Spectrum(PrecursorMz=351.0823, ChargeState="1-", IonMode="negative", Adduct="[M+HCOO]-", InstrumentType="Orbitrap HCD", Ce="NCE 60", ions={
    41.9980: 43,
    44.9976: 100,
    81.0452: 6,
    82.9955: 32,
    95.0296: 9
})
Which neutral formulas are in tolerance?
C9H14F4N2O5 (+0.7 ppm), C9H15ClN6O4 (-0.8 ppm), C15H15FN2O2S (+0.9 ppm), C9H21Cl2FN4S (-2.3 ppm); 28 CHNOPSFCl formulas within 5 ppm
What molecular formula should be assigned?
C15H15FN2O2S
Can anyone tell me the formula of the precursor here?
C16H16FN2O4S-
For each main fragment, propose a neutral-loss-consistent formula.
95.0296 C6H4F-; 82.9955 C4H3S-; 41.9980 CNO-
Diagnostic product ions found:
41.9980 = cyanate
Structure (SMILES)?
O=C(NCCCNC(=O)c1ccccc1F)c1cccs1
